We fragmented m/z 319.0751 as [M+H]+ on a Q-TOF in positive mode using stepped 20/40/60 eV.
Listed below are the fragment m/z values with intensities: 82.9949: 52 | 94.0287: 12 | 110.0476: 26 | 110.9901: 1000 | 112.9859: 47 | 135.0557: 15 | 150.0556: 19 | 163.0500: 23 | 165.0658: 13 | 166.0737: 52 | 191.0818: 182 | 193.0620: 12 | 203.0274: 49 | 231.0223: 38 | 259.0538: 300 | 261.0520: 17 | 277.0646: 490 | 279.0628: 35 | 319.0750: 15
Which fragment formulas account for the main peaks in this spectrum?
277.0646 C13H13N2O3S+, 259.0538 C13H11N2O2S+, 191.0818 C10H11N2O2+, 110.9901 C5H3OS+, 82.9949 C4H3S+
Propose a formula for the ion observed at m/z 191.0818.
C10H11N2O2+
Which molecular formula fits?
C15H14N2O4S
Notes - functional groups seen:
amide, benzene ring, thiophene
Any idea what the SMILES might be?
CC(=O)Nc1cc2c(cc1NC(=O)c1cccs1)OCCO2
What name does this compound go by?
N-(7-acetamido-2,3-dihydro-1,4-benzodioxin-6-yl)thiophene-2-carboxamide
